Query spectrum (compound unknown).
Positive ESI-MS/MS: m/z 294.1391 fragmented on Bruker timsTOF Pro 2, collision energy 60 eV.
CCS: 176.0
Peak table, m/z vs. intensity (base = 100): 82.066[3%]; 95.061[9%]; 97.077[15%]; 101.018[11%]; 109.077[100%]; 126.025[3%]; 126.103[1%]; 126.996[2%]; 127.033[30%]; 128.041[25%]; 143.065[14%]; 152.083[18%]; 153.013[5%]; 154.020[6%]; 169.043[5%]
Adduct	[M+H]+
Neutral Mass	293.1310
Fragments	128.041 C5H8N2S+; 127.033 C5H7N2S+; 109.077 C6H9N2+
Formula	C13H19N5OS
Smiles	Cc1cc(CNC(=O)Nc2ncc(C(C)C)s2)n(C)n1
